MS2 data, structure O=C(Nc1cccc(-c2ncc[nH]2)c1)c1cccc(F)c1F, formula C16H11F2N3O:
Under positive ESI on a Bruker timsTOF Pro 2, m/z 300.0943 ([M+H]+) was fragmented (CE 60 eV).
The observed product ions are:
63.0228(30) 89.0387(23) 92.0493(24) 93.0136(22) 102.0339(30) 104.0497(63) 106.0528(21) 113.0199(1000) 116.0496(61) 120.0447(50) 131.0609(115) 132.0686(474) 141.0151(778) 141.0269(109) 142.0530(25) 143.0606(53) 158.0716(46) 159.0792(66) 161.0716(23)
